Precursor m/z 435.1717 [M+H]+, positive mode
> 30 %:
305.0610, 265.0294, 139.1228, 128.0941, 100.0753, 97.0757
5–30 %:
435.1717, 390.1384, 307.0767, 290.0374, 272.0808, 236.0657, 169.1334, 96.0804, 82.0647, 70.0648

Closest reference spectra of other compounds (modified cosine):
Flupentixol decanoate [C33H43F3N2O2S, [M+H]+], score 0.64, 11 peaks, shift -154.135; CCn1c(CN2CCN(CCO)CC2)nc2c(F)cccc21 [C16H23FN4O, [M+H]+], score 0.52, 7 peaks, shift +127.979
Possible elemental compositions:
C23H25F3N2OS (+1.0 ppm), C18H29ClFN4O3P (-1.3 ppm), C11H26ClF2N10O2P (+2.3 ppm), C12H28ClFN8O4S (+4.0 ppm); 101 CHNOPSFCl formulas within 5 ppm
Proposed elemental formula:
C23H25F3N2OS
Assigned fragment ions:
305.0610 C17H12F3S+; 128.0941 C6H12N2O+; 100.0753 C5H10NO+
Putative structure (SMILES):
OCCN1CCN(CCC=C2c3ccccc3Sc3ccc(C(F)(F)F)cc32)CC1
Putative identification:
Flupenthixol
Instrument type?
Orbitrap ID-X
Energy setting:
45% (normalized)
